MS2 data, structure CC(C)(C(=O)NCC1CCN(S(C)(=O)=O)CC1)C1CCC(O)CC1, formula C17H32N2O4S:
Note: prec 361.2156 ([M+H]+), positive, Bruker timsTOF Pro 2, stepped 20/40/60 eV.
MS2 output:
intense [over 30%]: 343.2058 176.0744 123.1173 81.0702 | moderate [5 to 30%]: 361.2164 193.1009 98.0969 79.0545 67.0546 | faint [up to 5%]: 169.1231 141.1275 122.0273 96.0811 95.0858 85.0887 69.0701
